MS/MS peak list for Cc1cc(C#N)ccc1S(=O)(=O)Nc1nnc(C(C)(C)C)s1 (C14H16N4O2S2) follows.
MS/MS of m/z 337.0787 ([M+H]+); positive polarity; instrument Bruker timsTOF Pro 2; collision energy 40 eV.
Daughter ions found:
strong (>30%): 116.0501 [C8H6N+] 142.0439 [C5H8N3S+] 157.0675
medium (5-30%): 89.0385 [C7H5+] 98.0841 115.0201 159.0638
CCS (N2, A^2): 181.2
